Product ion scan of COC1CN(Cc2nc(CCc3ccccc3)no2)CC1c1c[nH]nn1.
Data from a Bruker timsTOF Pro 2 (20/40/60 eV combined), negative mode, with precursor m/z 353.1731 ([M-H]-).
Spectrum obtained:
120.0554 : 0.094 <C6H6N3->
150.0372 : 0.039
156.0658 : 0.143
167.0916 : 0.111
179.0937 : 0.552 <C8H11N4O->
307.1118 : 0.114
307.1173 : 0.283
353.1722 : 1.000 <C18H21N6O2->
